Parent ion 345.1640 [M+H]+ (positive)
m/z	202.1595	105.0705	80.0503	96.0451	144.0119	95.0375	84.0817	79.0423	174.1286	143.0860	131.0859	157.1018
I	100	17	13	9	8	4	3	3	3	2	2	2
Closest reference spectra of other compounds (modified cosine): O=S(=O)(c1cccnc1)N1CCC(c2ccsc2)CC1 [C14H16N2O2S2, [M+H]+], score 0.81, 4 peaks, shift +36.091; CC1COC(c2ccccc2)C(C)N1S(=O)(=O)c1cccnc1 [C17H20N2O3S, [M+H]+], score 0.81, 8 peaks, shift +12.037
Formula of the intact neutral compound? C19H24N2O2S
Identify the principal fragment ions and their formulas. 202.1595 C14H20N+; 144.0119 C5H6NO2S+; 105.0705 C8H9+; 84.0817 C5H10N+; 80.0503 C5H6N+
Compound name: 3-({4-[2-(4-methylphenyl)ethyl]piperidin-1-yl}sulfonyl)pyridine
Annotation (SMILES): Cc1ccc(CCC2CCN(S(=O)(=O)c3cccnc3)CC2)cc1
MS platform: Bruker timsTOF Pro 2
Energy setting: 40 eV
CCS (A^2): 176.2
